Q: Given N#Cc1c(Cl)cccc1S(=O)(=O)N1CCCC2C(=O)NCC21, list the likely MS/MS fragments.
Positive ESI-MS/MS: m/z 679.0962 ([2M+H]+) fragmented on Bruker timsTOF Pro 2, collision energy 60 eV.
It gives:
110.0609, 22; 124.0771, 100
139.0881, 17
CCS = 231.3
